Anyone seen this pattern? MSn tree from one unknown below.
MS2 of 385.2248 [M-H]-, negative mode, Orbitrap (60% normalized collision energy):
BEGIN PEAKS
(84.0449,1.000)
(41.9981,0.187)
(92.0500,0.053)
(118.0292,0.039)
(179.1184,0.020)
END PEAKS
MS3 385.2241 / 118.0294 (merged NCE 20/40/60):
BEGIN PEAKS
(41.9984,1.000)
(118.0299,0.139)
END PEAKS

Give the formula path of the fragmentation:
C21H29N4O3-, minus C14H25N3O2 gives C7H4NO-
Predicted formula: C21H30N4O3
Candidate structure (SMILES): CN(CC1CCN(C(=O)Nc2ccccc2)CC1)C(=O)CCN1CCCC1=O
